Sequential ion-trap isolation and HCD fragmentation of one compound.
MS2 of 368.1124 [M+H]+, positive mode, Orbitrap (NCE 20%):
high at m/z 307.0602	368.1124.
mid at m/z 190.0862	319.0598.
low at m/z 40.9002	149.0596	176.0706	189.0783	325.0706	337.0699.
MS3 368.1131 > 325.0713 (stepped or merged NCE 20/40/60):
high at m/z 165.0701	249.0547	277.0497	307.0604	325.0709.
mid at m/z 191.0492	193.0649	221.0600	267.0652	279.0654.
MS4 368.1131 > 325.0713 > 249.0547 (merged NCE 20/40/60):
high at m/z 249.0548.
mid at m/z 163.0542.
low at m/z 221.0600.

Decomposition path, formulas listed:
C20H18NO6+ -(C2H5N)-> C18H13O6+ -(C2H4O3)-> C16H9O3+
FORMULA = C20H17NO6
CLASS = Alkaloids and derivatives > Phthalide isoquinolines
SMILES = CN1CCc2cc3c(cc2C1C1OC(=O)c2c1ccc1c2OCO1)OCO3
NAME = bicuculline
